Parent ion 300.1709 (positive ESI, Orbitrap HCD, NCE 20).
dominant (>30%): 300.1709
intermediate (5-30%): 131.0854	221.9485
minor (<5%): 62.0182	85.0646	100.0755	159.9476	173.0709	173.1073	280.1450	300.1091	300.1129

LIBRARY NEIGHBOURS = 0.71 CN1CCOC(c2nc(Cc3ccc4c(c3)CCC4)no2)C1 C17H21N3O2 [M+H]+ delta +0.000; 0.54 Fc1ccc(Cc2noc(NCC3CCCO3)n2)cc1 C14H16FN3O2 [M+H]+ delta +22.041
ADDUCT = [M+H]+
NEUTRAL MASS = 299.1634
FORMULA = C17H21N3O2
SMILES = COCc1cc(N2CCC(c3ccccc3OC)C2)ncn1
